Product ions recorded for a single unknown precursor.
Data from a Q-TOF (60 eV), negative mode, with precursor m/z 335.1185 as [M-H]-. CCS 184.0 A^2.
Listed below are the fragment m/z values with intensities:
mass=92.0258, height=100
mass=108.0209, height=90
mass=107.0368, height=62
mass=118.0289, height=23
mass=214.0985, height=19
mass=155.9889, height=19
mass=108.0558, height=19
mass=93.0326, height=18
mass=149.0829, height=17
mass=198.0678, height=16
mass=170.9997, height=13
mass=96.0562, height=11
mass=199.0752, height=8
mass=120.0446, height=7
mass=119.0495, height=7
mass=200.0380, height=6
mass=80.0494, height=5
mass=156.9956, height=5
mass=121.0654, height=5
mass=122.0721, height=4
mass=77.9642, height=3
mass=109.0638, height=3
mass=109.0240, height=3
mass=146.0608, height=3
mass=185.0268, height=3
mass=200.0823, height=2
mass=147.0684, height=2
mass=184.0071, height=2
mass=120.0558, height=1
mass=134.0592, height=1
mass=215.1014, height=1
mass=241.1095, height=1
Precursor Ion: C15H19N4O3S-
Fragments: 149.0829 C7H9N4-, 119.0495 C8H7O-, 108.0558 C5H6N3-, 96.0562 C4H6N3-, 92.0258 C4H2N3-
Formula: C15H20N4O3S
Rdbe: 8
Groups: sulfonamide, benzene ring
Name: 4-ethoxy-N-{3-methyl-5H,6H,7H,8H-[1,2,4]triazolo[4,3-a]pyridin-6-yl}benzene-1-sulfonamide
Smiles: CCOc1ccc(S(=O)(=O)NC2CCc3nnc(C)n3C2)cc1
